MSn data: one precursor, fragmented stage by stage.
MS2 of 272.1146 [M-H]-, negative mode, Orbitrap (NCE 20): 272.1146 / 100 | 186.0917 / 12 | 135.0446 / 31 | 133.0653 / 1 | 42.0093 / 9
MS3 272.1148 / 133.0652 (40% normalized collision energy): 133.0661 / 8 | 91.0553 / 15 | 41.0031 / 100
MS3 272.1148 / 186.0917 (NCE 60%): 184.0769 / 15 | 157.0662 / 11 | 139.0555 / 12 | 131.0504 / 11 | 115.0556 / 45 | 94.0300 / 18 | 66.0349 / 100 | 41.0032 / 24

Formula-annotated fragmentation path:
C13H14N5O2-, minus C4H5N5O gives C9H9O-
C13H14N5O2-, minus CH2N4O gives C12H12NO-
Which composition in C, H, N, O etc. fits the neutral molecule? C13H15N5O2. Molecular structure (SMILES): C1(c2nn[nH]n2)CN(C(=O)c2ccc(C)cc2)CCO1.
